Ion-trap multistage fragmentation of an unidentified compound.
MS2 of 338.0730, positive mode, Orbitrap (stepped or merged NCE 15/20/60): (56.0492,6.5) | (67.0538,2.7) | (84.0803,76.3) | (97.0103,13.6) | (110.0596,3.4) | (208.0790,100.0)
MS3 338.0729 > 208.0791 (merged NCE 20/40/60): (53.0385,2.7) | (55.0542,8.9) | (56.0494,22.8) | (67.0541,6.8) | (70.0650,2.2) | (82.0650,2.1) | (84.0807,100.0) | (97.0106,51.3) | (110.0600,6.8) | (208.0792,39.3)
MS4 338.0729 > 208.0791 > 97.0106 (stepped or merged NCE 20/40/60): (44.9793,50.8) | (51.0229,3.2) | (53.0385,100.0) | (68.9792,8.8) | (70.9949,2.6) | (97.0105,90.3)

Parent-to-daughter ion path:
C15H17ClN3O2S+ -(C4H3ClN2O)-> C11H14NOS+ -(C6H9NO)-> C5H5S+
adduct	[M+H]+
formula	C15H16ClN3O2S
smiles	O=C(Cc1cccs1)N1CCCC(Oc2ncc(Cl)cn2)C1
